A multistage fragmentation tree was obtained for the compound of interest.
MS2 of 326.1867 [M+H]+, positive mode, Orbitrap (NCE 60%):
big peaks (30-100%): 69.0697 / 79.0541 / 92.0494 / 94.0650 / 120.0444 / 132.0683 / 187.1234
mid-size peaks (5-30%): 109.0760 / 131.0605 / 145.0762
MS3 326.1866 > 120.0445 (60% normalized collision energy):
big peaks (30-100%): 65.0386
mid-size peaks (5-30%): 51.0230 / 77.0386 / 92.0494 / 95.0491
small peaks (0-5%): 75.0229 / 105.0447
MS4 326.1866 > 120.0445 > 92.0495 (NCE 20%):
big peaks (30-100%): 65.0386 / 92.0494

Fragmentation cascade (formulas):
C19H24N3O2+ -(C12H18N2O)-> C7H6NO+ -(CO)-> C6H6N+
Question: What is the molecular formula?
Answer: C19H23N3O2
Question: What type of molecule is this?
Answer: Anilides
Question: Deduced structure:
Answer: Nc1ccccc1NC(=O)CCCCCC(=O)Nc1ccccc1
